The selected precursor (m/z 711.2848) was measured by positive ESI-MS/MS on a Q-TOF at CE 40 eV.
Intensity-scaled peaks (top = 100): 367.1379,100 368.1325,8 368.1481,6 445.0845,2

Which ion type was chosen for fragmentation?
[2M+Na]+
State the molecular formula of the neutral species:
C17H20N4O4
